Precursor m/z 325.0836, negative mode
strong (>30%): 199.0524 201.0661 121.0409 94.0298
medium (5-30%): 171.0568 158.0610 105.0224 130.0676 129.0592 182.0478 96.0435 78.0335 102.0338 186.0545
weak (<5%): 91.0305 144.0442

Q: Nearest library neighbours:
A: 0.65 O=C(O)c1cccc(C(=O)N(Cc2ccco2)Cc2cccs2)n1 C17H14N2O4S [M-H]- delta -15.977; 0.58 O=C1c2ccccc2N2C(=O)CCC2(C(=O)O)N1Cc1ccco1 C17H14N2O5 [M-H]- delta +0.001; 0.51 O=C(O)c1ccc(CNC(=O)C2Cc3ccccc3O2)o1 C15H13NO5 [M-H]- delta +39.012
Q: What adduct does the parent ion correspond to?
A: [M-H]-
Q: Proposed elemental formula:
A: C17H14N2O5
Q: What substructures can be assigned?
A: carboxylic acid, amide, pyridine, furan
Q: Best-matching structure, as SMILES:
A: c1ccoc1CN(Cc1ccco1)C(=O)c1cccc(C(=O)O)n1
Q: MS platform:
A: Bruker timsTOF Pro 2
Q: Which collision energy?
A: 40 eV
Q: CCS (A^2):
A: 178.3
